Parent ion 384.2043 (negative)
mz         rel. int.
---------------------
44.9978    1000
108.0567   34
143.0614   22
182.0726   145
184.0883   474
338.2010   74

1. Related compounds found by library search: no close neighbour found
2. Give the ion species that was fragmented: [M+HCOO]-
3. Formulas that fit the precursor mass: C19H25N5O (+0.6 ppm), C16H34FNOS2 (-1.4 ppm), C19H33NS2 (+1.9 ppm), C11H29N7O3S (+2.5 ppm); 11 CHNOPSFCl formulas within 5 ppm
4. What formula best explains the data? C19H25N5O
5. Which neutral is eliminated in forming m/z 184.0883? C9H16N2O3
6. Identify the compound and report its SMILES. O=C(NCC1(C)CCNCC1)c1cccc(Nc2ccc(C)nn2)c1
7. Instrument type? Orbitrap ID-X
8. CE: 60% (normalized)
